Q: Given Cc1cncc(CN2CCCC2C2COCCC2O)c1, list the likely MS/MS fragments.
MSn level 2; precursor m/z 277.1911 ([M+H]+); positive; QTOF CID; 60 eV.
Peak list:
- (77.0399,100)
- (79.0552,50)
- (80.0504,4)
- (91.0430,4)
- (93.0582,5)
- (94.0661,4)
- (96.0814,3)
- (106.0659,97)
- (107.0734,16)
- (108.0814,9)
- (120.0814,2)
- (122.0968,3)
Ion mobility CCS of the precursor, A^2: 165.0
